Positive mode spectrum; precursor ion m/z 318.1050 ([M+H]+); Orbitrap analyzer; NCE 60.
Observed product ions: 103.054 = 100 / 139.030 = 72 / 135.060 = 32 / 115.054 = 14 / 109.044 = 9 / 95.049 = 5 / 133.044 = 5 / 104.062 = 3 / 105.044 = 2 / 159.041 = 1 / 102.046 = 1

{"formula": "C18H17ClFNO", "smiles": "O=C(NCCc1ccc(Cl)cc1)C1(c2ccc(F)cc2)CC1"}
